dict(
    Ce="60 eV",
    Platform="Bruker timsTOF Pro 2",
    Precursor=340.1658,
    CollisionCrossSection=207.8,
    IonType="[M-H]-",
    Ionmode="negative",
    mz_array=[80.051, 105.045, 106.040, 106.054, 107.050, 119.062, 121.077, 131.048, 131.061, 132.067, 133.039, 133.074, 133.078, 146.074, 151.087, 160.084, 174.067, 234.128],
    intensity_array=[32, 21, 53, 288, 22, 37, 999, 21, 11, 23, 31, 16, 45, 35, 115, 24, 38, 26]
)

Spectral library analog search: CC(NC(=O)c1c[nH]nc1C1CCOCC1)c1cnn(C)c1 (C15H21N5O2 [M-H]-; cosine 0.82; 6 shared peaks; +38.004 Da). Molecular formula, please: C19H23N3O3. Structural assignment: c1[nH]nc(C2CCOCC2)c1C(=O)N1Cc2ccccc2OC(C)C1.
